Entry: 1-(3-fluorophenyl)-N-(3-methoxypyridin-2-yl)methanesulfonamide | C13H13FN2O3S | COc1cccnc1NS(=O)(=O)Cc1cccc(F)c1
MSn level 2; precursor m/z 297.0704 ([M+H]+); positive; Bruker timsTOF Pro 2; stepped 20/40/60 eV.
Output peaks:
strong (>30%): 109.0451 [C7H6F+] 233.1090
medium (5-30%): 83.0292 123.0555 [C6H7N2O+] 124.0630 [C6H8N2O+] 171.0226 [C6H7N2O2S+] 297.0710 [C13H14FN2O3S+]
